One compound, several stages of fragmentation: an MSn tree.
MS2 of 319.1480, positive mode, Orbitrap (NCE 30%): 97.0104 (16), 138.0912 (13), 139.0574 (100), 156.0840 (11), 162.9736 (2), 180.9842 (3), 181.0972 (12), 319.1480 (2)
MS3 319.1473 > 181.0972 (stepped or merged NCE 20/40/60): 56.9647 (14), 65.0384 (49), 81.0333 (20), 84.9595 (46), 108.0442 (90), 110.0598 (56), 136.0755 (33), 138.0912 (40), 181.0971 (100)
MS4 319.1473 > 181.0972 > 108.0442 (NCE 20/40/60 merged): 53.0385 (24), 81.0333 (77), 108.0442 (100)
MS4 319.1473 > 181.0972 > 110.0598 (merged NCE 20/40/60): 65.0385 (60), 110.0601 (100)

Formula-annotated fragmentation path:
C17H23N2O2S+ -(C8H10S)-> C9H13N2O2+ -(C3H7NO)-> C6H6NO+
C17H23N2O2S+ -(C8H10S)-> C9H13N2O2+ -(C3H5NO)-> C6H8NO+
- PRECURSOR_TYPE: [M+H]+
- Identify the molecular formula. C17H22N2O2S
- Any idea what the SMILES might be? c1(C(C)(C)CNC(=O)Nc2ccc(OCC)cc2)ccsc1
